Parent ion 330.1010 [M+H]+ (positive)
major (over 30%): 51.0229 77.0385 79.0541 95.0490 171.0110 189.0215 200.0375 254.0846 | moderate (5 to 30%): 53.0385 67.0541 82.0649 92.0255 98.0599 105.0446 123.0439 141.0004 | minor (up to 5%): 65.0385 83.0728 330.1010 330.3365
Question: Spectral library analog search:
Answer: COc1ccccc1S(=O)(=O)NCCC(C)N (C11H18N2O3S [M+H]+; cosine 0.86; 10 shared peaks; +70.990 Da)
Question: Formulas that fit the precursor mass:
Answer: C14H19NO6S (+1.3 ppm), C10H18F2N3O5P (-4.5 ppm), C13H14F3N5S (+4.6 ppm); 30 CHNOPSFCl formulas within 5 ppm
Question: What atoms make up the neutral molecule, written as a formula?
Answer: C14H19NO6S
Question: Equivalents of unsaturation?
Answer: 6
Question: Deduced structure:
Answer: COc1ccccc1S(=O)(=O)N1CCC(OCC(=O)O)CC1
Question: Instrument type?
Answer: Orbitrap ID-X, MSn scans merged into one pseudo-MS2
Question: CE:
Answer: stepped or merged NCE 20/30/40/60
